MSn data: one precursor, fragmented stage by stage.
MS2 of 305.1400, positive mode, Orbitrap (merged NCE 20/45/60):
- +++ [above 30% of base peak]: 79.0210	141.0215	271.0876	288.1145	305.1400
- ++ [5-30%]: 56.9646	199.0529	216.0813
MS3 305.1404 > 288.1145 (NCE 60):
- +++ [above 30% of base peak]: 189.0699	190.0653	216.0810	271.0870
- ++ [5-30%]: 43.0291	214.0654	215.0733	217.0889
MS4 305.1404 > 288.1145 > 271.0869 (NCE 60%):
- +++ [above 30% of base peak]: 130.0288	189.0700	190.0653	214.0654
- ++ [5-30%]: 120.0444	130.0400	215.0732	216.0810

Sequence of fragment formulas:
C18H17N4O+ -(H3N)-> C18H14N3O+ -(H3N)-> C18H11N2O+
ADDUCT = [M+H]+
FORMULA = C18H16N4O
CLASS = Organoheterocyclic compounds > Furans > Diphenylfurans
SMILES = N=C(N)c1ccc(-c2ccc(-c3ccc(C(=N)N)cc3)o2)cc1
NAME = Furamidine
